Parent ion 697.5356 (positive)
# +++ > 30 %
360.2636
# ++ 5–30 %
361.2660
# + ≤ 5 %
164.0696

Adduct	[2M+Na]+
Formula	C19H35N3O2
Name	1-(2-hydroxy-3-{4-[3-(pyrrolidin-1-yl)propyl]piperidin-1-yl}propyl)pyrrolidin-2-one
Smiles	N1(CC(O)CN2CCCC2=O)CCC(CCCN2CCCC2)CC1
Instrument	Bruker timsTOF Pro 2
Collision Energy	stepped 20/40/60 eV
